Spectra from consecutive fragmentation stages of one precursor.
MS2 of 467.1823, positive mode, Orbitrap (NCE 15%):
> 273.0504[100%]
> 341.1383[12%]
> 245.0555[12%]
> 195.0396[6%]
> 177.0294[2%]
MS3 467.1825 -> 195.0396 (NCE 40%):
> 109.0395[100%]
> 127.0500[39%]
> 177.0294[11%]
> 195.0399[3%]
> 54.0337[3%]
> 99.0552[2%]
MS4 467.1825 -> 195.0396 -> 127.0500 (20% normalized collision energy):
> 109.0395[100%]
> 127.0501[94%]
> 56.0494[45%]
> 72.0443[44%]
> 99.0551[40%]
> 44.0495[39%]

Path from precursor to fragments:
C25H27N2O7+ -(C17H20O3)-> C8H7N2O4+ -(C3O2)-> C5H7N2O2+
Ionization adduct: [M+H]+
Deduce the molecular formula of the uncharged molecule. C25H26N2O7
Deduced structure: c1(C(=O)C2=C(O)C(=O)N(c3cc(C)on3)C2c2ccc(OCCC(C)C)c(OC)c2)ccco1
